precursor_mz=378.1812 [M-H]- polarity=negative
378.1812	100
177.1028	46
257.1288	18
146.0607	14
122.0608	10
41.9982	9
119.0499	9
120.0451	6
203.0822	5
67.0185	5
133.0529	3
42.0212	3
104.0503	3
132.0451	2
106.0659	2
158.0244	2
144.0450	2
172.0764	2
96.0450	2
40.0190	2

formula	C22H25N3O3
fragments	257.1288 C15H17N2O2-, 177.1028 C10H13N2O-, 146.0607 C9H8NO-, 122.0608 C7H8NO-, 41.9982 CNO-
smiles	CN(C)C(=O)Cc1ccc(NC(=O)C2CCCN2C(=O)c2ccccc2)cc1
instrument	Orbitrap ID-X, MSn scans merged into one pseudo-MS2
collision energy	stepped or merged NCE 20/40/45/60
